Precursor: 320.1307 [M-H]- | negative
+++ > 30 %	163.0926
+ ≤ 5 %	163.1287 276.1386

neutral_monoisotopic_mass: 321.1376. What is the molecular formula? C17H20FNO4. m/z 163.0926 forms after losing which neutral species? C6H7NO4. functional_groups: carboxylic acid; amide; benzene ring; morpholine; aryl fluoride. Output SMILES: O=C(O)C1CN(C(=O)C2(c3cccc(F)c3)CCCC2)CCO1. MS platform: Bruker timsTOF Pro 2. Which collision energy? 40 eV. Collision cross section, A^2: 182.8.
